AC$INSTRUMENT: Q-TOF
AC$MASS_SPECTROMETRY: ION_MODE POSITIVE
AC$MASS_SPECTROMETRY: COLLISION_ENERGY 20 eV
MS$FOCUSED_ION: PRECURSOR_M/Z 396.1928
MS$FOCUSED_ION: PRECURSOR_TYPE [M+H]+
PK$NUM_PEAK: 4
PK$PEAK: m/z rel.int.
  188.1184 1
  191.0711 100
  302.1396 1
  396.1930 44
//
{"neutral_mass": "395.1845", "precursor_ion": "C22H26N3O4+", "formula": "C22H25N3O4", "rdbe": "12", "groups": "amide, methoxy, benzene ring, pyridine, piperidine", "name": "1-[3-methoxy-4-(prop-2-en-1-yloxy)benzoyl]-N-(pyridin-2-yl)piperidine-4-carboxamide", "smiles": "C=CCOc1ccc(C(=O)N2CCC(C(=O)Nc3ccccn3)CC2)cc1OC"}
